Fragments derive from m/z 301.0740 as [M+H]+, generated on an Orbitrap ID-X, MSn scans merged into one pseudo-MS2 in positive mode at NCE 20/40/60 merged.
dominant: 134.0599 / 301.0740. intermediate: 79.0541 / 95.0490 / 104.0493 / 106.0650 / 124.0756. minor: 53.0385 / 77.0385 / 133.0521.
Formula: C16H13ClN2O2
Smiles: Cc1ccc2oc(C(=O)Nc3cccc(Cl)c3C)cc2n1
